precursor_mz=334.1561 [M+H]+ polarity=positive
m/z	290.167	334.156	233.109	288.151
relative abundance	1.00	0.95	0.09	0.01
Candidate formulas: C17H20FN3O3 (-0.1 ppm), C15H22F3N3S (+0.5 ppm), C14H24ClF4NO (+1.7 ppm), C12H20F5N3O2 (+3.8 ppm), C14H27ClF3NS (-5.0 ppm); 23 CHNOPSFCl formulas within 5 ppm
What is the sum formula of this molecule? C17H20FN3O3
What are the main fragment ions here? 290.167 C16H21FN3O+; 233.109 C13H14FN2O+
List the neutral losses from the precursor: CO2 (carbon dioxide) to 290.167
Which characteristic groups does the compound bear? carboxylic acid; tertiary amine; aniline nitrogen; benzene ring; pyridine; piperazine; aryl fluoride
Structure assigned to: Pefloxacin
Identify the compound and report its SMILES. CCn1cc(C(=O)O)c(=O)c2cc(F)c(N3CCN(C)CC3)cc21
Instrument: Orbitrap ID-X
Collision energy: 20% (normalized)
